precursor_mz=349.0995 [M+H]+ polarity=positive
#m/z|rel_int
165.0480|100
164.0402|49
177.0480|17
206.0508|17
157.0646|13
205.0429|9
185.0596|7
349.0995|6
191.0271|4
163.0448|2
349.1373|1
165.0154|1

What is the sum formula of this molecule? C20H16N2O2S
Interpreted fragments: 206.0508 C10H10N2OS+; 177.0480 C9H9N2S+; 165.0480 C8H9N2S+; 164.0402 C8H8N2S+; 157.0646 C11H9O+
Any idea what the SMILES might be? c1cc(C)cc2sc(NC(=O)COc3cccc4ccccc34)nc12
Proposed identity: N-(6-methyl-1,3-benzothiazol-2-yl)-2-(1-naphthyloxy)acetamide
Instrument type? Orbitrap ID-X
Collision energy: 30% (normalized)
